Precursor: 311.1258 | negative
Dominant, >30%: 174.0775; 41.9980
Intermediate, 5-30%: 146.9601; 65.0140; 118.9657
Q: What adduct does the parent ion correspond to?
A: [M-H]-
Q: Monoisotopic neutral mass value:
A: 312.1335
Q: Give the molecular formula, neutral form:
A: C15H16N6O2
Q: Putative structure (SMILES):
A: Cc1nccn1-c1cc(NCCNC(=O)c2ccco2)ncn1
Q: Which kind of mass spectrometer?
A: Orbitrap ID-X
Q: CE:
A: 60% (normalized)
